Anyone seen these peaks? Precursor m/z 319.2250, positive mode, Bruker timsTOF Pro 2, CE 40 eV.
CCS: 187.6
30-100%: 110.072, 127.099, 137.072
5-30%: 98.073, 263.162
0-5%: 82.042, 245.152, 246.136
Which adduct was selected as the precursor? [M+H]+
What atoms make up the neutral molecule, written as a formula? C16H26N6O
Structural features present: amide, pyrazole
Structure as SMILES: CCn1cnnc1CNC(=O)c1cc(C(C)C)n(C(C)(C)C)n1
